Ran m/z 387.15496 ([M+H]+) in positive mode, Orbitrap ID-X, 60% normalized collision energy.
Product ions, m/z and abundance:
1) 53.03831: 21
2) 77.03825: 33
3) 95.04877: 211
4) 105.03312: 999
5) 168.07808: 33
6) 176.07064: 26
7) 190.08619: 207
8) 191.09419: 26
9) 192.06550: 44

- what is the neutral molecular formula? C20H22N2O6
- Deduced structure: COc1cc(N2CC(CNC(=O)c3ccccc3)OC2=O)cc(OC)c1OC
